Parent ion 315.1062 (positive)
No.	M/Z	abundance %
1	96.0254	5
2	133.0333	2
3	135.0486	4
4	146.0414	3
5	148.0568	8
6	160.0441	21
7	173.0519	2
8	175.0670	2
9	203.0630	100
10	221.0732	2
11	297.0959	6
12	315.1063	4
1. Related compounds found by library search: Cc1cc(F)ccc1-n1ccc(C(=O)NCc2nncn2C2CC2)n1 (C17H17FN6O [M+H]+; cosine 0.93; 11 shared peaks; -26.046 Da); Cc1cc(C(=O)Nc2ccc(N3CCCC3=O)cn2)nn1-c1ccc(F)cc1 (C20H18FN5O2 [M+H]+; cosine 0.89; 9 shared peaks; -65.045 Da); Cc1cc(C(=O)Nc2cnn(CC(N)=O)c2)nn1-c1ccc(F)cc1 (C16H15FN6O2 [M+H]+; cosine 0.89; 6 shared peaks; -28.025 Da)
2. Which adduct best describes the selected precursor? [M+H]+
3. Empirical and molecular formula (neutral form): C16H12F2N4O
4. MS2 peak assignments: 297.0959 C16H11F2N4+; 203.0630 C11H8FN2O+
5. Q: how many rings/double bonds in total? 12
6. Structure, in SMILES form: Cc1cc(F)ccc1-n1ccc(C(=O)Nc2cccc(F)n2)n1
7. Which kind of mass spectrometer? Bruker timsTOF Pro 2
8. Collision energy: 20/40/60 eV combined
